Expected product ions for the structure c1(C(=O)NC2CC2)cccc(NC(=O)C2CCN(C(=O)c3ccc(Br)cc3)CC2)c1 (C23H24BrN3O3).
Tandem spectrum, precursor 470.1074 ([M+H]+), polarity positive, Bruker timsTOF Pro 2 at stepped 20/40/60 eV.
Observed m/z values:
120.045 (251, C7H6NO+), 154.950 (169, C6H4Br+), 182.945 (999, C7H4BrO+), 413.051 (450, C20H18BrN2O3+), 470.109 (364, C23H25BrN3O3+)
